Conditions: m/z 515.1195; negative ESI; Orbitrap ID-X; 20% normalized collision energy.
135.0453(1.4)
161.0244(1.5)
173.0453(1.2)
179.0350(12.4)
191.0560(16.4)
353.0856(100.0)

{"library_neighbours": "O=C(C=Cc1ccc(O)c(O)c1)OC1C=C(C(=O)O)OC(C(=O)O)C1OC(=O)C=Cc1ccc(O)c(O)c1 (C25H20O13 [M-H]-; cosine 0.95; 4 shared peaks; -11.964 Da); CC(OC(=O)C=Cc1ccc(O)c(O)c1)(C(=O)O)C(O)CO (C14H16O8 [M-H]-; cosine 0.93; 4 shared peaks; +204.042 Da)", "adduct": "[M-H]-", "formula": "C25H24O12", "class": "Organic oxygen compounds > Organooxygen compounds > Alcohols and polyols", "name": "Dicaffeoylquinic acid", "smiles": "O=C(C=Cc1ccc(O)c(O)c1)OC1CC(O)(C(=O)O)CC(OC(=O)C=Cc2ccc(O)c(O)c2)C1O", "reported_from": "Ipomoea batatas, Solidago canadensis, Pyrus communis and others"}
